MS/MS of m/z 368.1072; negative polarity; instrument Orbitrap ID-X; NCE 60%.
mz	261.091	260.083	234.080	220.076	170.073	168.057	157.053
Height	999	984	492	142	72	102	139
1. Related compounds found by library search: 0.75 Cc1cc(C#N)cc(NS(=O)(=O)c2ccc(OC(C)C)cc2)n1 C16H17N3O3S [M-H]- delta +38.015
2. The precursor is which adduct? [M-H]-
3. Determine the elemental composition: C19H19N3O3S
4. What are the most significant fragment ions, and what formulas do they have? 170.073 C10H8N3-; 168.057 C10H6N3-
5. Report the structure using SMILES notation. CCCOc1ccc(S(=O)(=O)Nc2cccc(-c3cccnc3)n2)cc1
